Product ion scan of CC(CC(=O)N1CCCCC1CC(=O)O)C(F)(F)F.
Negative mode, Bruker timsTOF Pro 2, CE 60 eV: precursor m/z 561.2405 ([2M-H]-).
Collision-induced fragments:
91.035 ... 6 <C4H5F2->
142.088 ... 100 <C7H12NO2->
176.107 ... 11 <C11H14NO->
176.110 ... 11
217.121 ... 11
